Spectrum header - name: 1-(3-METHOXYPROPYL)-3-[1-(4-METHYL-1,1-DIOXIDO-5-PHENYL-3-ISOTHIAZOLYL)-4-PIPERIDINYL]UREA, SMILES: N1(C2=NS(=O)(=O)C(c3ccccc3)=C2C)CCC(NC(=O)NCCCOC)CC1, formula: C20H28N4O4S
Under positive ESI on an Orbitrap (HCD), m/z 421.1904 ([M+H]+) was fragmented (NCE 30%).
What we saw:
(58.065 10) C3H8N+
(73.064 2) C4H9O+
(90.091 55) C4H12NO+
(225.138 6) C15H17N2+
(235.054 2) C11H11N2O2S+
(289.100 34) C15H17N2O2S+
(306.127 100) C15H20N3O2S+
(332.106 57) C16H18N3O3S+
(389.164 12) C19H25N4O3S+
